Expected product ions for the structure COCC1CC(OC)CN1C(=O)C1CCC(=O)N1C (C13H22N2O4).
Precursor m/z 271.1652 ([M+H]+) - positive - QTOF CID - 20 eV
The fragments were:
abundant: 146.118 [C7H16NO2+] / 98.060 [C5H8NO+]
less abundant: 271.166 [C13H23N2O4+] / 239.140 [C12H19N2O3+] / 142.087 [C7H12NO2+] / 114.092 [C6H12NO+]
Collision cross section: 161.3
